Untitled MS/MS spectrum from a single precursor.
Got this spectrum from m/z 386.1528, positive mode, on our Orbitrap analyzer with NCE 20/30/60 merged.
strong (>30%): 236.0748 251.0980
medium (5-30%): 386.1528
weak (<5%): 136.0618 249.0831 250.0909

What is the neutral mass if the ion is [M+H]+? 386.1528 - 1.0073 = 385.1455 Da.
Taking C21H16FN7 from the 54 candidates at 5 ppm (+1.0 ppm error, RDBE 17).
My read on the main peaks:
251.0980 C16H12FN2+, loss of C5H5N5
236.0748 C15H9FN2+, loss of C6H8N5
Fragmentation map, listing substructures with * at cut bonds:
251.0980 *C(C)c1cc2ccc(F)cc2nc1-c1ccccn1
236.0748 *C(*)c1cc2ccc(F)cc2nc1-c1ccccn1
The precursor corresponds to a C21H16FN7 species with structure CC(Nc1ncnc2nc[nH]c12)c1cc2ccc(F)cc2nc1-c1ccccn1.
